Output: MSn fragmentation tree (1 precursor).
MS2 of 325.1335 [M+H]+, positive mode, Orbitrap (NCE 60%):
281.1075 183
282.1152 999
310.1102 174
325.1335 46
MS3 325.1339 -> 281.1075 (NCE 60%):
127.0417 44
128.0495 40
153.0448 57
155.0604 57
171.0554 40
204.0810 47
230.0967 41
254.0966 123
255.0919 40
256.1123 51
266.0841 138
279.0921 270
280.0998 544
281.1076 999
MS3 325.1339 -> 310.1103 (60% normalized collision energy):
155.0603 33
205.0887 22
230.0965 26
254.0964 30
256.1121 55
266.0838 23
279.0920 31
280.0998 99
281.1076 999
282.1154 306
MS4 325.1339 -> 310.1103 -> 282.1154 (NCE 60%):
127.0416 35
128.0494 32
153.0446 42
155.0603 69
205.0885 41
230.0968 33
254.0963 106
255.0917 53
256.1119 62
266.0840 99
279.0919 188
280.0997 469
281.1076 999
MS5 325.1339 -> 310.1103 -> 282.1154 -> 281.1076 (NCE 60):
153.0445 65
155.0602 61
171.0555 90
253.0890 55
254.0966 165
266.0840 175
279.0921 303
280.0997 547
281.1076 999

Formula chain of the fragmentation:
C22H17N2O+ -(C2H4O)-> C20H13N2+
C22H17N2O+ -(CH3)-> C21H14N2O+ -(CO)-> C20H14N2+ -(H)-> C20H13N2+
Q: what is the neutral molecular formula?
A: C22H16N2O
Q: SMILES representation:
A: COc1ccc2[nH]c3c(-c4cccc5ccccc45)nccc3c2c1
